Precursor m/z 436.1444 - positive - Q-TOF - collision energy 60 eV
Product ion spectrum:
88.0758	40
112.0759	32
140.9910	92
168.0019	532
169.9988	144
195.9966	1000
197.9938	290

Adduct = [M+H]+
Formula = C21H23ClFN3O4
Smiles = Cc1onc(-c2c(F)cccc2Cl)c1C(=O)N1CCC(C(=O)N2CCOCC2)CC1
